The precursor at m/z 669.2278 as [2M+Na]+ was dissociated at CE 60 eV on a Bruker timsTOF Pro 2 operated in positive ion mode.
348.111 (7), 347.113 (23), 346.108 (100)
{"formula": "C16H21NO4S", "smiles": "O=S(=O)(c1ccc2c(c1)CCO2)N(CC1CCOC1)C1CC1"}
